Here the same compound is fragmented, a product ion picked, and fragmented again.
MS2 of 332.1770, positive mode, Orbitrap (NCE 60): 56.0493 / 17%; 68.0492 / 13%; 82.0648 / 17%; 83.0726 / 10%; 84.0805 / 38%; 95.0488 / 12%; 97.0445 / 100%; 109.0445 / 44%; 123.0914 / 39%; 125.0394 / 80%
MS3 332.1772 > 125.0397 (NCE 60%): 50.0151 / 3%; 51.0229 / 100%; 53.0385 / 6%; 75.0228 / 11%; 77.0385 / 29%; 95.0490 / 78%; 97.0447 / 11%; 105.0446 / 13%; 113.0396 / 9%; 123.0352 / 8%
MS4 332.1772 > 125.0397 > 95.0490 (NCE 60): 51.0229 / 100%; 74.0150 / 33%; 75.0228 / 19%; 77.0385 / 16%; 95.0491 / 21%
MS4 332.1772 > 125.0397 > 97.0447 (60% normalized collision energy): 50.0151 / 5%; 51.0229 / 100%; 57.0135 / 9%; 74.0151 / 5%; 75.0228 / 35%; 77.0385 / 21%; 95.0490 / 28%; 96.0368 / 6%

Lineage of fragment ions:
C18H23FN3O2+ -(C11H17N3O)-> C7H6FO+ -(CO)-> C6H6F+
Question: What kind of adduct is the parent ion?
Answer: [M+H]+
Question: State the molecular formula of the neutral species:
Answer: C18H22FN3O2
Question: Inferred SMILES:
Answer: CCn1cc(C2CCN(C(C(=O)O)c3ccccc3F)CC2)cn1
